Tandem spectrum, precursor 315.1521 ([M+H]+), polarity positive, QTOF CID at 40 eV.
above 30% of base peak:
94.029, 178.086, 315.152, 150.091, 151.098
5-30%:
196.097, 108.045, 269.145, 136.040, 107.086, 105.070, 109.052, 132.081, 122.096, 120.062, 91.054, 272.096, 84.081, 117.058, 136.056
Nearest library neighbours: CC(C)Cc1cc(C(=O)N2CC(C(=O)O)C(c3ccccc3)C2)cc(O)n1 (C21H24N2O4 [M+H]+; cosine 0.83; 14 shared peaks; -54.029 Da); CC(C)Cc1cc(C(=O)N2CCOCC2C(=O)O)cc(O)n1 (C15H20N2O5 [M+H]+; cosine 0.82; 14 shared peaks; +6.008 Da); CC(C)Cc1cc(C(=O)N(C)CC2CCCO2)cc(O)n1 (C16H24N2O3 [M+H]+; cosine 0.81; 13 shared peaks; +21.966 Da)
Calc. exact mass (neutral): 314.1442
What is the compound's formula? C15H20F2N2O3
Compound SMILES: CC(C)Cc1cc(C(=O)N2CC(F)(F)CC2CO)cc(O)n1
Record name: 4-[4,4-difluoro-2-(hydroxymethyl)pyrrolidine-1-carbonyl]-6-(2-methylpropyl)pyridin-2-ol
